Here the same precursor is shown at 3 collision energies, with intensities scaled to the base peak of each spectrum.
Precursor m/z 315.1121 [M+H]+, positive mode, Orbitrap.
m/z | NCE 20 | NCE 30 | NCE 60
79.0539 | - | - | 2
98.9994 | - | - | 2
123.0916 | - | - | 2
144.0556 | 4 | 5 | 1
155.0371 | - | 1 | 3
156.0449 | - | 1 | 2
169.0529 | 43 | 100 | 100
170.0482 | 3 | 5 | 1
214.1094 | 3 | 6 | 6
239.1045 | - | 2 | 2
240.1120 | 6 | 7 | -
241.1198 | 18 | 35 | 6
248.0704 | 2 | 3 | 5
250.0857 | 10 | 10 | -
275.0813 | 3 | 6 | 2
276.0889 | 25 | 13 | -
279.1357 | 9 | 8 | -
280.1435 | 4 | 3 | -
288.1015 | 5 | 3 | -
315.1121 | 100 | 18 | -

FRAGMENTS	276.0889 C12H13ClN6+; 250.0857 C11H13ClN5+; 241.1198 C12H13N6+
FORMULA	C15H15ClN6
CLASS	Organonitrogen compounds / Amines
NAME	Pyraclonil
SMILES	C#CCN(C)c1c(C#N)cnn1-c1nn2c(c1Cl)CCCC2
